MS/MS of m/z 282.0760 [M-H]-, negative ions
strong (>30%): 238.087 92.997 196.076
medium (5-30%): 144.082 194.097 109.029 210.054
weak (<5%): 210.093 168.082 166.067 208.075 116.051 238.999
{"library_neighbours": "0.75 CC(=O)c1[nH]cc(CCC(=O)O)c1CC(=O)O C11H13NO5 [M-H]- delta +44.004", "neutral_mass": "283.0845", "candidate_formulas": "C11H13F4NO3 (+0.4 ppm), C16H13NO4 (-4.2 ppm), C14H12F3NO2 (+4.5 ppm), C11H19ClFNO2S (+8.4 ppm); 36 CHNOPSFCl formulas within 10 ppm", "formula": "C16H13NO4", "precursor_ion": "C16H12NO4-", "fragments": "238.087 C15H12NO2-, 196.076 C13H10NO-, 92.997 C5HO2-", "smiles": "C(=O)(c1ccc(C(=O)O)o1)N1CC2(CC2)c2ccccc21", "instrument": "Bruker timsTOF Pro 2", "collision_energy": "20 eV", "ccs": "252.9"}
